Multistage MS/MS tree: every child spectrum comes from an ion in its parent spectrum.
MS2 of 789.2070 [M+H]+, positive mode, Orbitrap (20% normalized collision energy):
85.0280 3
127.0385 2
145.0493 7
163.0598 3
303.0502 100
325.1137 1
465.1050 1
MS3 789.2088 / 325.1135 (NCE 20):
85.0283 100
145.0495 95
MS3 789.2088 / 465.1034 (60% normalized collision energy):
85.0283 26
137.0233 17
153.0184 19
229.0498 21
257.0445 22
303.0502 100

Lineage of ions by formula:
C33H41O22+, minus C21H20O12 gives C12H21O10+
C33H41O22+, minus C12H20O10 gives C21H21O12+
Q: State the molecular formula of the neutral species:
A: C33H40O22
Q: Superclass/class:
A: Flavonoids / Flavonoid glycosides
Q: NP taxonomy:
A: Shikimates and Phenylpropanoids; Flavonoids; Flavonols
Q: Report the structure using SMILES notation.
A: O=c1c(OC2OC(CO)C(O)C(O)C2OC2OC(CO)C(O)C(O)C2OC2OC(CO)C(O)C(O)C2O)c(-c2ccc(O)c(O)c2)oc2cc(O)cc(O)c12
Q: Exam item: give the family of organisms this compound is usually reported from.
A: Fabaceae
